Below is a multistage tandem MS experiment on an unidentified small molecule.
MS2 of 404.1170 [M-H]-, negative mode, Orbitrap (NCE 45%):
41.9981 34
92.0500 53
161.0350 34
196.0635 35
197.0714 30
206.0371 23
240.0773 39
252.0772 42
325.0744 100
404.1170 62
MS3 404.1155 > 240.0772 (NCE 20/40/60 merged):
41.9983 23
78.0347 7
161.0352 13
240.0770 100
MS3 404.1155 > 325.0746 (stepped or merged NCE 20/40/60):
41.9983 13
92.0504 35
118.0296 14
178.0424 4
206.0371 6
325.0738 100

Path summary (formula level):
C23H19ClN3O2- -(C10H9Cl)-> C13H10N3O2-
C23H19ClN3O2- -(C5H5N)-> C18H14ClN2O2-
Anyone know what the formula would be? C23H20ClN3O2
Compound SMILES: O=C(NCC1(c2ccc(Cl)cc2)CC1)c1ccc(NC(=O)c2ccncc2)cc1
